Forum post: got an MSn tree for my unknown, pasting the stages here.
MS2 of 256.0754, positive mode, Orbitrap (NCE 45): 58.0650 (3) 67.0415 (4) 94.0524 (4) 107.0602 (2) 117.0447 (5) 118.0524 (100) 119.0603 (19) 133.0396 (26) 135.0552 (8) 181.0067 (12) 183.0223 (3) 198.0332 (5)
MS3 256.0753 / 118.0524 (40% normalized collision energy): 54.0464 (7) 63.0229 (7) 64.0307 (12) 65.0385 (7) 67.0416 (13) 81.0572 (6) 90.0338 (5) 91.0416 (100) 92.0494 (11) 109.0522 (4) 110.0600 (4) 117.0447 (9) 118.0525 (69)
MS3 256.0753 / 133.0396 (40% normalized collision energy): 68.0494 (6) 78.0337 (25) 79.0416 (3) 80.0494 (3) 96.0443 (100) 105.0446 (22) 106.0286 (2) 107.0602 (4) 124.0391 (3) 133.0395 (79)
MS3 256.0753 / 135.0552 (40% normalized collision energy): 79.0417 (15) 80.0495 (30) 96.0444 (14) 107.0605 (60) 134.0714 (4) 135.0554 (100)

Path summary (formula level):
C10H14N3O3S+, minus C3H8NO3S gives C7H6N2+
Q: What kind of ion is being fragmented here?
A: [M+H]+
Q: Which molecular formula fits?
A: C10H13N3O3S
Q: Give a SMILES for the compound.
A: CC(O)CNS(=O)(=O)c1c[nH]c2ncccc12
